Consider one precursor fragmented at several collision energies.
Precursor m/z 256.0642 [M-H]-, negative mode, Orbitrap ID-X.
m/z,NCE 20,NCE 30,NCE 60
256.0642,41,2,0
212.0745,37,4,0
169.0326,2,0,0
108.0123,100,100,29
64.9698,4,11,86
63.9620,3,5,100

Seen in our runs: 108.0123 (C2H6NO2S-) tops the low-energy scan, 63.9620 (O2S-) tops the high-energy scan.
- Interpreted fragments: 212.0745 C10H14NO2S-; 108.0123 C2H6NO2S-; 64.9698 HO2S-; 63.9620 O2S-
- Provide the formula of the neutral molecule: C11H15NO4S
- Annotation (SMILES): Cc1cc(C(=O)O)cc(S(=O)(=O)N(C)C)c1C
